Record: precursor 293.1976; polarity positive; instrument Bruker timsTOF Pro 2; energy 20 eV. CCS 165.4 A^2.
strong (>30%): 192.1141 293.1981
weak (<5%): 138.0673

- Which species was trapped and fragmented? [M+H]+
- Which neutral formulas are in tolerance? C8H24N10S (-1.0 ppm), C15H24N4O2 (+1.4 ppm), C15H32OS2 (+3.0 ppm), C10H25ClN8 (+4.3 ppm), C8H21FN10O (+6.6 ppm); 10 CHNOPSFCl formulas within 10 ppm
- Elemental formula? C15H24N4O2
- Enter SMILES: CC1OCCC1NC1CCCN(c2nccn(C)c2=O)C1
